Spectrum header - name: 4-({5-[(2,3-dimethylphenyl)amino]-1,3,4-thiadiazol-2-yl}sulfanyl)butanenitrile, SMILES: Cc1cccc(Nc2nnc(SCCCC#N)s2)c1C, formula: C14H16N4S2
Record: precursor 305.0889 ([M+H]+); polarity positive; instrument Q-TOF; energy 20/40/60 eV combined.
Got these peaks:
m/z=77.0388 i=55
m/z=91.0546 i=48
m/z=103.0545 i=43
m/z=105.0703 i=67
m/z=106.0669 i=47
m/z=118.0657 i=53
m/z=119.0728 i=45
m/z=120.0813 i=175
m/z=130.0659 i=54
m/z=131.0643 i=77
m/z=132.0696 i=50
m/z=145.0767 i=154
m/z=146.0843 i=214
m/z=147.0919 i=197
m/z=163.0358 i=60
m/z=164.0455 i=123
m/z=165.0479 i=86
m/z=179.0643 i=75
m/z=238.0472 i=101
m/z=305.0895 i=999
